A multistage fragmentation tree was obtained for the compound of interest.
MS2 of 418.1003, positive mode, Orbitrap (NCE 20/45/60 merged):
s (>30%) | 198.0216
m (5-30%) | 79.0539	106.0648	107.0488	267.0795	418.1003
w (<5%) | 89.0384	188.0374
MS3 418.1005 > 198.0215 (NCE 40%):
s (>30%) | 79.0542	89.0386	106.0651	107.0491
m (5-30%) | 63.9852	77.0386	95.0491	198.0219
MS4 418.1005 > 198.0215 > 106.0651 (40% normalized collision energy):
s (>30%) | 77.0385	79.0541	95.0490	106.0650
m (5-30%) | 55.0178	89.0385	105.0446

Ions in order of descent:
C18H20N5O3S2+ -(C10H12N4S)-> C8H8NO3S+ -(CO3S)-> C7H8N+
Precursor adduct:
[M+H]+
Which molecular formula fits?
C18H19N5O3S2
Proposed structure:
c1cc(S(N)(=O)=O)cc(C(=O)N2CCN(c3ncnc4sccc34)CC2)c1C
